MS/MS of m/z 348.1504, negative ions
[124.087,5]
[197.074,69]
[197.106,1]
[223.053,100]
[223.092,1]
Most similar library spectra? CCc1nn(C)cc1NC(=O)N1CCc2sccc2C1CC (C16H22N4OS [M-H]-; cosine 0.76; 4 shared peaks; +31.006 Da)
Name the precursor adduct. [M-H]-
Neutral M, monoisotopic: 349.1572
Possible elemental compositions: C11H26F2N3O5P (-0.4 ppm), C16H23N5O2S (+1.2 ppm), C11H18F3N9O (-2.8 ppm), C14H25FN3O4P (+2.9 ppm); 25 CHNOPSFCl formulas within 5 ppm
Which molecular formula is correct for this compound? C16H23N5O2S
Output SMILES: CCCn1nccc1NC(=O)NC(CC)C(=O)NCc1cccs1
Instrument: Orbitrap ID-X
Which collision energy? 20% (normalized)
